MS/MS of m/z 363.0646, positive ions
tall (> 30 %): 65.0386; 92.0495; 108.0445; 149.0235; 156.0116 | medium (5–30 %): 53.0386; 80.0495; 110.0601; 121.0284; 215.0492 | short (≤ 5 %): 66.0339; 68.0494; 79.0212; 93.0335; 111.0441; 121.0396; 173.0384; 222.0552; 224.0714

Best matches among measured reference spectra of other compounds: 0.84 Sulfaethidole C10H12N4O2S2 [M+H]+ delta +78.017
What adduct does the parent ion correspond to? [M+H]+
Neutral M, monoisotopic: 362.0573
Formulas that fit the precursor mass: C16H14N2O6S (+0.2 ppm), C13H16Cl2F4N2O (-0.7 ppm), C11H9F3N6O5 (-3.7 ppm), C12H21F2O4PS2 (-3.8 ppm), C17H7F5N4 (-4.9 ppm); 82 CHNOPSFCl formulas within 5 ppm
What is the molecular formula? C16H14N2O6S
Functional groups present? carboxylic acid; amide; sulfonamide; benzene ring
Any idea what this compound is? Phthalylsulfacetamide
Which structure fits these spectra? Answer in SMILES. CC(=O)NS(=O)(=O)c1ccc(NC(=O)c2ccccc2C(=O)O)cc1
Which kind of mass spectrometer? Orbitrap ID-X, MSn scans merged into one pseudo-MS2
Which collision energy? NCE 15/20/40/60 merged
